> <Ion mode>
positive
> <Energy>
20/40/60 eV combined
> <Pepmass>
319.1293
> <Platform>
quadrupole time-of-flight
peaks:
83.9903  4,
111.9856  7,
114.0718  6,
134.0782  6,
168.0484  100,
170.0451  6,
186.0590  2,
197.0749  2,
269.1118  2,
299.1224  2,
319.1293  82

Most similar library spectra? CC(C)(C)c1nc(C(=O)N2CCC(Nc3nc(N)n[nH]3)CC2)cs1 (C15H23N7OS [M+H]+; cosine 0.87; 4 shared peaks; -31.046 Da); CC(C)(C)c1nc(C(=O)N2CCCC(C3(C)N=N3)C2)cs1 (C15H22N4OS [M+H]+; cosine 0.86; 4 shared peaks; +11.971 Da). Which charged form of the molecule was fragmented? [M+H]+. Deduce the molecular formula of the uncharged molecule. C14H20F2N2O2S. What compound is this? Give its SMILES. CC(C)(C)c1nc(C(=O)N2CCC(F)(F)C(CO)C2)cs1.
